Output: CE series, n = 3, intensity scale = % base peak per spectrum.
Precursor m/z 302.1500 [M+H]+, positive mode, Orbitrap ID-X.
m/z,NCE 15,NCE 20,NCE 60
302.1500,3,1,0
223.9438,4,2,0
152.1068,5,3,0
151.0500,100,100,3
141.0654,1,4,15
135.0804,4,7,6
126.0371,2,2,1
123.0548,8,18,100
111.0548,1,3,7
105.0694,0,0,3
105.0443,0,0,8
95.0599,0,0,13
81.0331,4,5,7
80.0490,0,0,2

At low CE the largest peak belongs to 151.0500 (C7H7N2O2+); by high CE, 123.0548 (C6H7N2O+) is largest.
Question: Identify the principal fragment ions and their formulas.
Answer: 151.0500 C7H7N2O2+, 123.0548 C6H7N2O+, 95.0599 C5H7N2+
Question: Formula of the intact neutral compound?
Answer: C16H19N3O3
Question: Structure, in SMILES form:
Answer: COc1ccc(CCNC(=O)Cn2nc(C)ccc2=O)cc1
